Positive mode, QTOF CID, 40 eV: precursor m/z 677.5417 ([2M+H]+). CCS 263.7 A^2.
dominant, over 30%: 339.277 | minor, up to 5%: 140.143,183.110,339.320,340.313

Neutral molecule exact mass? 338.2682
Neutral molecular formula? C18H34N4O2
Contained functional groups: amide; secondary amine; urea; piperidine
What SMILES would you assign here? C1CN(C(=O)N(C)C)CCC1C(=O)NC1CC(C)(C)NC(C)(C)C1
